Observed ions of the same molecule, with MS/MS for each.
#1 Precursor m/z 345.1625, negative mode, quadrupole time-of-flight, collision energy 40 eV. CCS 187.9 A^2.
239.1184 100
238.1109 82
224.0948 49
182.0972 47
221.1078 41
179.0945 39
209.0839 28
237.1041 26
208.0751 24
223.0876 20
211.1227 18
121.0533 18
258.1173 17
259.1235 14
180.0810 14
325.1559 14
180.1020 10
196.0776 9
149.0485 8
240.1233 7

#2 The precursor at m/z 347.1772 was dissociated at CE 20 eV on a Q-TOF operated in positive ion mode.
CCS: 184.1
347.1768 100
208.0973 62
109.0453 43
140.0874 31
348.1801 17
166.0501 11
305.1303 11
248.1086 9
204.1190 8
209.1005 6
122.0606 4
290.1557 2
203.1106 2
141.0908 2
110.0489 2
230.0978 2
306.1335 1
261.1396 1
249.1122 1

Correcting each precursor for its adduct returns 346.1698 from 345.1625 as [M-H]-, 346.1699 from 347.1772 as [M+H]+.
FORMULA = C19H23FN2O3
FRAGMENTS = from the [M-H]- precursor, 239.1184 C15H15N2O-; 238.1109 C15H14N2O-; 224.0948 C14H12N2O-; 221.1078 C15H13N2-; 179.0945 C10H13NO2-
SMILES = O(C(=O)c1c(C)[nH]c(C(=O)N(C)Cc2ccccc2F)c1C)C(C)C
